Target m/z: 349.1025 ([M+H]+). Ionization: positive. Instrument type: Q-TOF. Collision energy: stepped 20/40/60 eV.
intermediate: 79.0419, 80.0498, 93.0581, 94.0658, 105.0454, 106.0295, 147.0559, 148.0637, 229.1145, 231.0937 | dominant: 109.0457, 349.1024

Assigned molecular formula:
C17H17FN2O3S
Which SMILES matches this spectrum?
O=S1(=O)CCC(N(Cc2ccccc2F)C(=O)c2ccncc2)C1
